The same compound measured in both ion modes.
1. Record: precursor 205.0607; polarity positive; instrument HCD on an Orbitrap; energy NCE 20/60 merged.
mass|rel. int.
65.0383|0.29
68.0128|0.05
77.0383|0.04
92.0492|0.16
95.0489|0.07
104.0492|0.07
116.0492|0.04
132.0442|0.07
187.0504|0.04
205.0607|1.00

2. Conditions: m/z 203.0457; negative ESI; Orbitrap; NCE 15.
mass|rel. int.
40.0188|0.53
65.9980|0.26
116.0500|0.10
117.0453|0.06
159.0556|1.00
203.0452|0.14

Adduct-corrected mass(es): 204.0534 from 205.0607 as [M+H]+, 204.0530 from 203.0457 as [M-H]-.
{"formula": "C10H8N2O3", "fragments": "from the [M-H]- precursor, 159.0556 C9H7N2O-, 65.9980 C3NO-", "name": "5-oxo-1-phenyl-2,5-dihydro-1H-pyrazole-3-carboxylic acid", "smiles": "O=C(O)c1cc(=O)n(-c2ccccc2)[nH]1"}
